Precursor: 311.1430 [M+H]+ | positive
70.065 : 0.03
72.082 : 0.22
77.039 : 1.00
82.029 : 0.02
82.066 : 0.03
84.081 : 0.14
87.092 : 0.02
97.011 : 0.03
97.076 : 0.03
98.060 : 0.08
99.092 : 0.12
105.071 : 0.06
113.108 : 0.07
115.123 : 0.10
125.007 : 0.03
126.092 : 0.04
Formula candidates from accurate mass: C8H22N8OS2 (-0.2 ppm), C15H22N2O3S (+2.0 ppm), C10H23ClN6OS (+4.7 ppm), C8H19FN8O2S (+6.9 ppm); 37 CHNOPSFCl formulas within 10 ppm. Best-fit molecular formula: C15H22N2O3S. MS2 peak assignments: 115.123 C6H15N2+; 99.092 C5H11N2+; 84.081 C5H10N+; 77.039 C6H5+; 72.082 C4H10N+. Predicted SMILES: CCN1CCN(C(=O)C(C)S(=O)(=O)c2ccccc2)CC1. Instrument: Bruker timsTOF Pro 2. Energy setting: 60 eV. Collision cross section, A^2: 167.1.
